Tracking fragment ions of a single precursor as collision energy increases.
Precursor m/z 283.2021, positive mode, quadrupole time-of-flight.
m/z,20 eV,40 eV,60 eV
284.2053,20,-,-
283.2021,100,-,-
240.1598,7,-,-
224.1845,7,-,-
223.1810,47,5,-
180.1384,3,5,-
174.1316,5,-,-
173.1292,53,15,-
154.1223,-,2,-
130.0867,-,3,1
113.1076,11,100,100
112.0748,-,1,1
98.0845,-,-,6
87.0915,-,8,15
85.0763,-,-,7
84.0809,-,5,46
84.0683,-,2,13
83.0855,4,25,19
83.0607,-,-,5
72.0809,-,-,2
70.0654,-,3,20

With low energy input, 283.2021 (C15H27N2O3+) is the prominent product ion; with high energy input, 113.1076 (C6H13N2+) is.
adduct: [M+H]+
fragments: 223.1810 C13H23N2O+, 173.1292 C8H17N2O2+, 113.1076 C6H13N2+, 87.0915 C4H11N2+, 84.0809 C5H10N+, 84.0683 C4H8N2+, 83.0855 C6H11+, 70.0654 C4H8N+
formula: C15H26N2O3
smiles: CC(CC(=O)O)N1CCN(C(=O)CC2CCCC2)CC1
name: 3-[4-(2-cyclopentylacetyl)piperazin-1-yl]butanoic acid
